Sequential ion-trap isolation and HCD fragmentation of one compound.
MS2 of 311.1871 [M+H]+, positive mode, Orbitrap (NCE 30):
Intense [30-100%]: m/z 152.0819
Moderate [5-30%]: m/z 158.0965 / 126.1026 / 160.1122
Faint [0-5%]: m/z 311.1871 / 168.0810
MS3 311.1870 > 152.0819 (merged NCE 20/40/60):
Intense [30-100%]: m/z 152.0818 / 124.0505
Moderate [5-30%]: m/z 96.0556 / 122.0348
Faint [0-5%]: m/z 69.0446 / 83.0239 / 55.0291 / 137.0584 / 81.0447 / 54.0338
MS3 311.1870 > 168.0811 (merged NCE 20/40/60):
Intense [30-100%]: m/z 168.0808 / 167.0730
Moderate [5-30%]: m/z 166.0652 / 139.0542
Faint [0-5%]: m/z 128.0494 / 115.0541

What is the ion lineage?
C18H23N4O+ -(C11H13N)-> C7H10N3O+
C18H23N4O+ -(C6H13N3O)-> C12H10N+
1. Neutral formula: C18H22N4O
2. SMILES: CCc1cc(NC(=O)C(C)c2cn(C)c3ccccc23)n(C)n1
